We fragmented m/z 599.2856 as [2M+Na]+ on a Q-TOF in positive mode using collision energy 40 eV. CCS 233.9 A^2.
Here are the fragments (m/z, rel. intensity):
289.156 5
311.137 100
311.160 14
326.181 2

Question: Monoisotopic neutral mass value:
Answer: 288.1474
Question: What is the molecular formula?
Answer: C16H20N2O3
Question: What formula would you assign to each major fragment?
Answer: 311.137 C16H20N2NaO3+
